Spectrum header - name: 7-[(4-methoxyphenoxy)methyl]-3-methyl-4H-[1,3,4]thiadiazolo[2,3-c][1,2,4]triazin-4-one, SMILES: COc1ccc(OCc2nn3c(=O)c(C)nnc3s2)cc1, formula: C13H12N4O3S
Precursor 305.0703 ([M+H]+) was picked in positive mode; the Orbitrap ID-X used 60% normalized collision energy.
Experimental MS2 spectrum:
42.0336 (205), 45.9869 (38), 57.9868 (999), 58.9946 (26), 69.0079 (414), 72.9976 (127), 84.9976 (44), 109.0280 (342), 124.0515 (396), 127.0194 (60), 154.0304 (53), 182.0254 (184)
